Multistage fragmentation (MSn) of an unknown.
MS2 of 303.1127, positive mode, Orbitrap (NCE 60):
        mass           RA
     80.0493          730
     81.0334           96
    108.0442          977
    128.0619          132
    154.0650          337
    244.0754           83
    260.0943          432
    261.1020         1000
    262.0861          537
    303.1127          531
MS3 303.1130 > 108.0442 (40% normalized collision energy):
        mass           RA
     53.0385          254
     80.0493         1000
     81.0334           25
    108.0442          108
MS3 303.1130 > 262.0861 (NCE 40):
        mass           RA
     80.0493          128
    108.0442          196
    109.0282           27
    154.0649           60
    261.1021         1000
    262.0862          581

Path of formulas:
C19H15N2O2+ -(C2H3N)-> C17H12NO2+
Question: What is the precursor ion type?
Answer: [M+H]+
Question: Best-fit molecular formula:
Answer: C19H14N2O2
Question: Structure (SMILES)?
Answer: CC(=O)Nc1ccc2oc(-c3cccc4ccccc34)nc2c1
Question: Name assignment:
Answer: N-[2-(naphthalen-1-yl)-1,3-benzoxazol-5-yl]acetamide
